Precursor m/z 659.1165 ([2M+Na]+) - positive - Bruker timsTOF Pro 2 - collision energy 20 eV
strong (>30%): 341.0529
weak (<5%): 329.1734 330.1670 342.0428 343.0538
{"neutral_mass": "318.0638", "formula": "C16H12F2N2OS", "precursor_ion": "C32H24F4N4NaO2S2+"}
